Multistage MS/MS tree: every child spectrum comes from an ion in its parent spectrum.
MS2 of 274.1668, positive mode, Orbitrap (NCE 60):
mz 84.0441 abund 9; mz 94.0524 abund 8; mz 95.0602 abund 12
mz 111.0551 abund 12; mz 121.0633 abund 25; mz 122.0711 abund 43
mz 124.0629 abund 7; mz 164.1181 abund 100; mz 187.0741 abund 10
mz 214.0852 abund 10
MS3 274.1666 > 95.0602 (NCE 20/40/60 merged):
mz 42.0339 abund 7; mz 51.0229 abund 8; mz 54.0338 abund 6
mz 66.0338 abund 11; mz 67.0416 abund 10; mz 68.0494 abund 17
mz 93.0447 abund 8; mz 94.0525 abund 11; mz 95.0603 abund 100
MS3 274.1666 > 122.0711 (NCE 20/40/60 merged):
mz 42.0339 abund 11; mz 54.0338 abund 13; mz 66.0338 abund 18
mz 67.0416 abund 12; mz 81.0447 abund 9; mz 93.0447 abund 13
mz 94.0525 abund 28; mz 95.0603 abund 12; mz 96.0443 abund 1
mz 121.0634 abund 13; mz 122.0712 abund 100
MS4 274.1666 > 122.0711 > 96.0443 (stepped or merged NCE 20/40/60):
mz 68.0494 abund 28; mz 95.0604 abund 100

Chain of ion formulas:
C14H20N5O+ -(C9H13N3O)-> C5H7N2+
C14H20N5O+ -(C8H12N2O)-> C6H8N3+
adduct: [M+H]+
formula: C14H19N5O
smiles: Cc1cc(=O)[nH]c(CNc2cc(CC(C)C)ncn2)n1
